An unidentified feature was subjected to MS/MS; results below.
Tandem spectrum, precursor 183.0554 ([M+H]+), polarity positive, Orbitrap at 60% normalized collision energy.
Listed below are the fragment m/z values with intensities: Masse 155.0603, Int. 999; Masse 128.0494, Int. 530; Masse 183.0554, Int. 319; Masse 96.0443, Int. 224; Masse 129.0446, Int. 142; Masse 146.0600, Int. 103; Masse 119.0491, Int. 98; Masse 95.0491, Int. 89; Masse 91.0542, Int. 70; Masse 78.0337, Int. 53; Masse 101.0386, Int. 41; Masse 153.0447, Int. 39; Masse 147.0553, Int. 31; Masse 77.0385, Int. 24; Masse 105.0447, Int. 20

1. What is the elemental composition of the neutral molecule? C11H6N2O
2. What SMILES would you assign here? O=C1c2ncccc2-c2cccnc21
3. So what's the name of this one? 1,8-Diazafluoren-9-one
